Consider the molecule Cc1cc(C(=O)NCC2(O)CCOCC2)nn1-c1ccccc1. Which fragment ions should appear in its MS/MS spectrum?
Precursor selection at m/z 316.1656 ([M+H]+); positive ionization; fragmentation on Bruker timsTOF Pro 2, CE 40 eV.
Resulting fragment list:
large (>30%):
185.072 [C11H9N2O+]
medium (5-30%):
159.093 [C10H11N2+], 144.045, 116.051
small (<5%):
157.076 [C10H9N2+], 118.066, 97.065 [C6H9O+], 268.145 [C16H18N3O+], 130.066, 167.062 [C11H7N2+], 158.061
